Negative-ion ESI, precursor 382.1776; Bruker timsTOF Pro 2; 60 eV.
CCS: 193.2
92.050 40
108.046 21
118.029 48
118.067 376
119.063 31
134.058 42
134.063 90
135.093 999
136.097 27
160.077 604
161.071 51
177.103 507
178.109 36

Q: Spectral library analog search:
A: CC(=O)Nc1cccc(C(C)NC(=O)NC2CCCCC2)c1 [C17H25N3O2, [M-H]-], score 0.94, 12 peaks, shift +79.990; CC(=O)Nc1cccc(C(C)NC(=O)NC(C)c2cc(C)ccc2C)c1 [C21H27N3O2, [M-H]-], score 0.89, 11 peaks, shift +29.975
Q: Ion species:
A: [M+HCOO]-
Q: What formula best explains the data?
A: C20H23N3O2
Q: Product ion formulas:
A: 177.103 C10H13N2O-; 160.077 C10H10NO-; 135.093 C8H11N2-; 134.063 C8H8NO-; 118.067 C8H8N-
Q: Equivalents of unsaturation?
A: 11
Q: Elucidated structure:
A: CC(=O)Nc1cccc(C(C)NC(=O)NC2CCc3ccccc32)c1
